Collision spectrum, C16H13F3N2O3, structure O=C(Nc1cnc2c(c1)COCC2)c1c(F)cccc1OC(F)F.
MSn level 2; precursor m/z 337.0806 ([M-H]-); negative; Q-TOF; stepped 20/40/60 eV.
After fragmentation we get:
strong (>30%): 111.0245
medium (5-30%): 161.0218 287.0830
weak (<5%): 91.0182 93.0146 337.0813
